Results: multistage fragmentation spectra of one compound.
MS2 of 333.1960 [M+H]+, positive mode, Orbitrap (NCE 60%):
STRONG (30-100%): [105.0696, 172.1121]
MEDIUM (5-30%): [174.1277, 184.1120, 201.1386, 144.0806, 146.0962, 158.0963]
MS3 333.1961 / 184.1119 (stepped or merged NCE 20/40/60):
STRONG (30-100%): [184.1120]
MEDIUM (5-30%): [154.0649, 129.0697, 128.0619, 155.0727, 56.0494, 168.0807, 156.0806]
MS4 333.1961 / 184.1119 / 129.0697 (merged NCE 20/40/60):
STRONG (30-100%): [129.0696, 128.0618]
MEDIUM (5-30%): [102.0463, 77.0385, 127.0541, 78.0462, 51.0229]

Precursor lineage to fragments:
C22H25N2O+, minus C9H11NO gives C13H14N+, minus C3H5N gives C10H9+
Assigned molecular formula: C22H24N2O
Structure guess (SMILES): c12cccc3c1c(cn3CC)CCN(C(=O)Cc1ccccc1C)C2
Any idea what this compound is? 1-(1-ETHYL-1,3,4,6-TETRAHYDRO-5H-AZEPINO[5,4,3-CD]INDOL-5-YL)-2-(2-METHYLPHENYL)-1-ETHANONE
